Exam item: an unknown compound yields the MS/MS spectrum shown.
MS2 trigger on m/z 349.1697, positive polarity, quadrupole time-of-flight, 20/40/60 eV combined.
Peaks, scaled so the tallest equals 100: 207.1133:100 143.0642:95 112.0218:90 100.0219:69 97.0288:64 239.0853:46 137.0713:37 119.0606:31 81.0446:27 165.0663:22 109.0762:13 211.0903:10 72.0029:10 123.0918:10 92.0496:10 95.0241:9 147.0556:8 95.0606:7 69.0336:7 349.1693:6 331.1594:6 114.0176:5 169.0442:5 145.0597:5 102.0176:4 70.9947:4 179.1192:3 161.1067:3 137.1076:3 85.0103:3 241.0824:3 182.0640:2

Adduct [M+H]+ -> M = 349.1697 - 1.0073 = 348.1624 Da
The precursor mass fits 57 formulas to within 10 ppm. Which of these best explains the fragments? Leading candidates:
C17H24N4O2S +1.2 ppm, 96%
C14H25FN4O3S -2.1 ppm, 96%
C15H29N2O3PS -3.5 ppm, 93%
C12H25ClN8S +3.7 ppm, 76%
Result: C17H24N4O2S (+1.2 ppm, RDBE 8). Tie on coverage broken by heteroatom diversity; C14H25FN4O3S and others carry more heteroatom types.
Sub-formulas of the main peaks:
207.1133 C11H15N2O2+, loss of C6H10N2S
143.0642 C6H11N2S+, loss of C11H14N2O2
112.0218 C5H6NS+, loss of C12H19N3O2
100.0219 C4H6NS+, loss of C13H19N3O2
97.0288 C5H5O2+, loss of C12H20N4S
Parts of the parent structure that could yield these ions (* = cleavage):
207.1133 *C(=O)C1CCOC1c1cnn(C(C)C)c1
143.0642 *N(C)Cc1nc(C)cs1
112.0218 *Cc1nc(C)cs1
100.0219 *c1nc(C)cs1
Conclusion: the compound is Cc1csc(CN(C)C(=O)C2CCOC2c2cnn(C(C)C)c2)n1, formula C17H24N4O2S.
